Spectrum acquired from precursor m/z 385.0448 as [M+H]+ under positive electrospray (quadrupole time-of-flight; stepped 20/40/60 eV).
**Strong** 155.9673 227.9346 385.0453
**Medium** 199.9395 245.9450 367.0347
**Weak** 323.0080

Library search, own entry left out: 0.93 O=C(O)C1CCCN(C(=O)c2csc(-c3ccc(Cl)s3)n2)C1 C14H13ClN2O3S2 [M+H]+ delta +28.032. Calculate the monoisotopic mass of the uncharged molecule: 384.0369. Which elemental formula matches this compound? C16H17ClN2O3S2. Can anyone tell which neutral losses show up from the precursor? H2O (water) to 367.0347. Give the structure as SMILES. O=C(O)CCC1CCCN(C(=O)c2csc(-c3ccc(Cl)s3)n2)C1.
